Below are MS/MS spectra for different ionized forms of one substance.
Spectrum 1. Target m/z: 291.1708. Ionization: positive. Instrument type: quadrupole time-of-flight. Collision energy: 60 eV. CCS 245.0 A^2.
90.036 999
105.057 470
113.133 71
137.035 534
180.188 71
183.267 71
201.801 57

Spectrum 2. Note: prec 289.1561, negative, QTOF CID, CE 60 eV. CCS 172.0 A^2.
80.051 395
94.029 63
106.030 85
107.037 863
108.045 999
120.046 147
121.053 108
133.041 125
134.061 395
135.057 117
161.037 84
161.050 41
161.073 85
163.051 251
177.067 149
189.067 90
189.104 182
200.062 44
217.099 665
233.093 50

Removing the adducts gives 290.1635 from 291.1708 as [M+H]+; 290.1634 from 289.1561 as [M-H]-.
Formula	C16H22N2O3
Fragments	from the [M+H]+ precursor, 137.035 C6H5N2O2+; 113.133 C8H17+; 105.057 C7H7N+; 90.036 C6H4N+
Smiles	Cc1cc(C(=O)N2CCCC(OCC3CC3)C2)cc(O)n1
Name	4-[3-(cyclopropylmethoxy)piperidine-1-carbonyl]-6-methylpyridin-2-ol
